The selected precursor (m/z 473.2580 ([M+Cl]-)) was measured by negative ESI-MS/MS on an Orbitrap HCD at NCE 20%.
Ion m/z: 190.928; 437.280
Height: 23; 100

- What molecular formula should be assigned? C27H38N2O3
- Enter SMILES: CCCC(N(NC(=O)c1cccc(OC)c1CC)C(=O)c1cc(C)cc(C)c1)C(C)(C)C
- Compound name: Veledimex
